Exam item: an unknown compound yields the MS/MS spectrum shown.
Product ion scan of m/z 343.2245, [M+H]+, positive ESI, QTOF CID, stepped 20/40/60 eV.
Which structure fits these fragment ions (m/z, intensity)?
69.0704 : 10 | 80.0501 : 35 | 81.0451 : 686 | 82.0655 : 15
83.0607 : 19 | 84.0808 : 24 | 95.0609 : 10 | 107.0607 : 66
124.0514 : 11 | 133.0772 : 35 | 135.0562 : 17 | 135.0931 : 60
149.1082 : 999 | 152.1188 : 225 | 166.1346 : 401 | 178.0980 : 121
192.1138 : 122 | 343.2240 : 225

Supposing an [M+H]+ ion, M works out to 343.2245 - 1.0073 = 342.2172 Da.
Taking C18H26N6O from the 27 candidates at 10 ppm (+1.2 ppm error, RDBE 9).
Key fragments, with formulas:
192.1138 C10H14N3O+, loss of C8H13N3
178.0980 C9H12N3O+, loss of C9H15N3
166.1346 C9H16N3+, loss of C9H11N3O
152.1188 C8H14N3+, loss of C10H13N3O
149.1082 C9H13N2+, loss of C9H14N4O
107.0607 C6H7N2+, loss of C12H20N4O
81.0451 C4H5N2+, loss of C14H22N4O
Structural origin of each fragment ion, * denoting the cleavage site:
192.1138 *C(=O)NCc1ccn(C2CCCC2)n1
178.0980 *C(=O)N1CCCCC1c1cn[nH]c1
166.1346 *NCc1ccn(C2CCCC2)n1
152.1188 *N1CCCCC1c1cn[nH]c1
Conclusion: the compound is n1c(CNC(=O)N2CCCCC2c2cn[nH]c2)ccn1C1CCCC1, formula C18H26N6O.
